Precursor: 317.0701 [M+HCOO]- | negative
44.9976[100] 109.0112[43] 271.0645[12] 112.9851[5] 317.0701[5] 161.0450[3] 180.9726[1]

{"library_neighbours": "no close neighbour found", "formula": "C12H16O5S", "fragments": "271.0645 C12H15O5S-; 109.0112 C6H5S-", "neutral_losses": "CH2O2 (formic acid from the adduct) to 271.0645", "class": "Organosulfur compounds > Thioethers", "groups": "alcohol, thioether, benzene ring", "name": "Phenyl beta-D-thiogalactopyranoside", "smiles": "OCC1OC(Sc2ccccc2)C(O)C(O)C1O", "instrument": "Orbitrap ID-X", "collision_energy": "NCE 15%"}
